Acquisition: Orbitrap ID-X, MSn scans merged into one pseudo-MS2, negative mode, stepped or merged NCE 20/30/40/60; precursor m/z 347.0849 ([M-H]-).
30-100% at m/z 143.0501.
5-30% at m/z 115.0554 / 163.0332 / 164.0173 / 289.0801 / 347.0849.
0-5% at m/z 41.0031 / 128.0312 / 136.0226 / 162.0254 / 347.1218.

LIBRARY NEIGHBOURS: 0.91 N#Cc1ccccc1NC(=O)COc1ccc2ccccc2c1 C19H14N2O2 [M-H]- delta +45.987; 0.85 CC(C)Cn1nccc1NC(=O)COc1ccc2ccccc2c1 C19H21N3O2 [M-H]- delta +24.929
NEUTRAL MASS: 348.0932
CANDIDATE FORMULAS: C9H16ClF3N6O3 (-0.8 ppm), C20H16N2O2S (-3.1 ppm), C18H10F2N6 (-3.8 ppm); 57 CHNOPSFCl formulas within 5 ppm
FORMULA: C20H16N2O2S
FRAGMENTS: 289.0801 C18H13N2S-; 163.0332 C8H7N2S-; 143.0501 C10H7O-; 115.0554 C9H7-; 41.0031 C2HO-
SMILES: Cc1ccc2nc(NC(=O)COc3cccc4ccccc34)sc2c1
